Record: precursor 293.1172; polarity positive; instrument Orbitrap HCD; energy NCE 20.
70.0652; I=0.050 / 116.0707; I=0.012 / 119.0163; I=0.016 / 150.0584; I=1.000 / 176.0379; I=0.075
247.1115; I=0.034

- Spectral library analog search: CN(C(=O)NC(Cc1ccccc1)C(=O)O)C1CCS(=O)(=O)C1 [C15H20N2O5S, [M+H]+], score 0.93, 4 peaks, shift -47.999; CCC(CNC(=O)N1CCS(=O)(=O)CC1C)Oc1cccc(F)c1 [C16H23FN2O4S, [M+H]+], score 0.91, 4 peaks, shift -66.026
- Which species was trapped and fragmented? [M+H]+
- What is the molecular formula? C11H20N2O5S
- Which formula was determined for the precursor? C11H21N2O5S+
- Structure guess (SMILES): CC(C)C(NC(=O)N(C)C1CCS(=O)(=O)C1)C(=O)O
